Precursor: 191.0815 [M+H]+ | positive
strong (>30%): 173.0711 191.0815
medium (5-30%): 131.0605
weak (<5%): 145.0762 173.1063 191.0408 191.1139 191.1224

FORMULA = C10H10N2O2
CLASS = Benzimidazoles
GROUPS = carboxylic acid; benzene ring; imidazole
SMILES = c12ccccc1[nH]c(CCC(=O)O)n2
NAME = Procodazole
INSTRUMENT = Orbitrap ID-X
COLLISION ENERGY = 20% (normalized)
